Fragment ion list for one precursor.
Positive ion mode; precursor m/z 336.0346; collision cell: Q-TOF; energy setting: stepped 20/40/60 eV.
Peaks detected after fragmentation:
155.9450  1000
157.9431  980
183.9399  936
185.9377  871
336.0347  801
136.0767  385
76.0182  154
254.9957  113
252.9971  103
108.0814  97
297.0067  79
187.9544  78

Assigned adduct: [M+H]+. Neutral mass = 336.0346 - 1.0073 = 335.0273 Da.
The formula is C14H14BrN3O2 (+1.1 ppm, RDBE 9).
Diagnostic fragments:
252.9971 C10H10BrN2O+, loss of C4H5NO
183.9399 C6H3BrNO+, loss of C8H12N2O
155.9450 C5H3BrN+, loss of C9H12N2O2
136.0767 C8H10NO+, loss of C6H5BrN2O
108.0814 C7H10N+, loss of C7H5BrN2O2
76.0182 C5H2N+, loss of C9H13BrN2O2
Proposed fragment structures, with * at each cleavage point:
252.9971 *C1CCCN1C(=O)c1cncc(Br)c1
183.9399 *C(=O)c1cncc(Br)c1
155.9450 *c1cncc(Br)c1
136.0767 *CCCC(*)c1cc(C)no1
Best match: Cc1cc(C2CCCN2C(=O)c2cncc(Br)c2)on1 [C14H14BrN3O2]
Mirror-image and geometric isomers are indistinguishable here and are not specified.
